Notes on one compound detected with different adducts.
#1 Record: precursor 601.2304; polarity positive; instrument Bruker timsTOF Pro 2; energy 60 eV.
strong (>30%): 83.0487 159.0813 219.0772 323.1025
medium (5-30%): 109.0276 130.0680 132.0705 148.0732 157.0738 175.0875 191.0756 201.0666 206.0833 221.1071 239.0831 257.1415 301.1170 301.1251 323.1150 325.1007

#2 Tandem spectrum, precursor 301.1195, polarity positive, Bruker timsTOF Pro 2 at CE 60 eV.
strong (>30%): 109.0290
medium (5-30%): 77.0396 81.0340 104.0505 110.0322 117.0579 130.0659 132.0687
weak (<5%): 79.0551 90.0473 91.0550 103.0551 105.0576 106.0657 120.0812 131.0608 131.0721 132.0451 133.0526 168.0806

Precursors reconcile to 300.1116 from 601.2304 as [2M+H]+; 300.1122 from 301.1195 as [M+H]+.
FORMULA: C16H16N2O4
FRAGMENTS: from the [M+H]+ precursor, 132.0687 C8H8N2+; 130.0659 C9H8N+; 117.0579 C8H7N+; 109.0290 C6H5O2+; 81.0340 C5H5O+
SMILES: Cc1ccoc1C(=O)Nc1cccc(N2CCOC2=O)c1C
